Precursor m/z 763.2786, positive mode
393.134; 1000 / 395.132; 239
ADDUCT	[2M+Na]+
FORMULA	C21H23ClN2O2
INSTRUMENT	Bruker timsTOF Pro 2
COLLISION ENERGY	40 eV
CCS	268.8
